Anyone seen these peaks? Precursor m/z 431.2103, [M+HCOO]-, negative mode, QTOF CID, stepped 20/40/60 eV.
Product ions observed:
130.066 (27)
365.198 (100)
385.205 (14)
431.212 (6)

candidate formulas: C21H27FN4O2 (+0.8 ppm), C13H31FN6O4S (+2.4 ppm), C20H32ClFN2O2 (-4.0 ppm), C18H33F3O3S (+4.8 ppm), C12H31ClN8O4 (-9.3 ppm); 69 CHNOPSFCl formulas within 10 ppm
formula: C21H27FN4O2
smiles: CCn1nccc1C1OCCCC1CNC(=O)NC1c2ccccc2CC1F
